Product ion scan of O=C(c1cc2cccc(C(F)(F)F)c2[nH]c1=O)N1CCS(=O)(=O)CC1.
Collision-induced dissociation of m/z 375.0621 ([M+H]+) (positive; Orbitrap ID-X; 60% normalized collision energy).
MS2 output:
- Abundant, >30%: 210.036 / 256.041 / 258.037
- Less abundant, 5-30%: 164.030 / 182.041 / 184.037 / 192.025 / 238.031
